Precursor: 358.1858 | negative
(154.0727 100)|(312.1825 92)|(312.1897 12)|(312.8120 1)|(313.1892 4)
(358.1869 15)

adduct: [M+HCOO]-
neutral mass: 313.1903
formula: C17H23N5O
fragments: 312.1825 C17H22N5O-; 154.0727 C5H8N5O-
smiles: Cn1ncnc1CNC(=O)NC1(Cc2ccccc2)CCCC1
instrument: Bruker timsTOF Pro 2
collision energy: 20 eV
ccs: 184.4
